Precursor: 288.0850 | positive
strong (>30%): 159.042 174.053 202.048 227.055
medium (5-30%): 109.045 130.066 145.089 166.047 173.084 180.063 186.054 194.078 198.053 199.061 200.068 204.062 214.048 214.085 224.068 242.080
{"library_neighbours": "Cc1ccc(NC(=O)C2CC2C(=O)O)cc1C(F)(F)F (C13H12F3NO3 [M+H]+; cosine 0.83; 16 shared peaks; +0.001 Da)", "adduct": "[M+H]+", "neutral_mass": "287.0769", "formula": "C13H12F3NO3", "fragments": "227.055 C11H8F3NO+; 202.048 C9H7F3NO+; 200.068 C10H9F3N+; 199.061 C10H8F3N+; 194.078 C11H10F2N+; 174.053 C8H7F3N+; 159.042 C8H6F3+; 145.089 C10H11N+", "smiles": "Cc1c(NC(=O)C2CC2C(=O)O)cccc1C(F)(F)F", "instrument": "Bruker timsTOF Pro 2", "collision_energy": "40 eV", "ccs": "164.5"}
